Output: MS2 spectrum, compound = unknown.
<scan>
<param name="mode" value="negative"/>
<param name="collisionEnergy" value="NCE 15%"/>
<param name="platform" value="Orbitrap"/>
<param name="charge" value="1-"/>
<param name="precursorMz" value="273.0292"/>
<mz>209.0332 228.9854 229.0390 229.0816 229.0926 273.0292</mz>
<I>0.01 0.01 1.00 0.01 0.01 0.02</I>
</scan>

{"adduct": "[M-H]-", "fragments": "229.0390 C10H5F4N2-", "formula": "C11H6F4N2O2", "rdbe": "8", "groups": "carboxylic acid; benzene ring; pyrazole; trifluoromethyl; aryl fluoride", "smiles": "O=C(O)c1cnn(-c2ccccc2F)c1C(F)(F)F"}
